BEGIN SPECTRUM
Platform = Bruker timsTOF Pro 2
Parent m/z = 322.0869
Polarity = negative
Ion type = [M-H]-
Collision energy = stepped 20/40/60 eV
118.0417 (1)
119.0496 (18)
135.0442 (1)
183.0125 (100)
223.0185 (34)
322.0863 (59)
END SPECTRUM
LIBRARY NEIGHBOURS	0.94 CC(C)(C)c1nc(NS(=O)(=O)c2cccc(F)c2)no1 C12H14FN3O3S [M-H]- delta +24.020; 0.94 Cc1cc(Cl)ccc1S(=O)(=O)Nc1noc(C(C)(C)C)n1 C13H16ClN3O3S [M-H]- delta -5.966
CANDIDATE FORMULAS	C14H17N3O4S (+0.6 ppm), C6H17Cl2F2N9 (-3.2 ppm), C15H10FN7O (+3.4 ppm), C12H22NO5PS (-4.5 ppm), C10H19ClN5O3P (+8.6 ppm); 65 CHNOPSFCl formulas within 10 ppm
FORMULA	C14H17N3O4S
FRAGMENTS	183.0125 C8H7O3S-; 119.0496 C8H7O-
RDBE	8
SMILES	CC(C)(C)c1nc(NS(=O)(=O)c2ccc3c(c2)CCO3)no1
NAME	N-(5-tert-butyl-1,2,4-oxadiazol-3-yl)-2,3-dihydro-1-benzofuran-5-sulfonamide
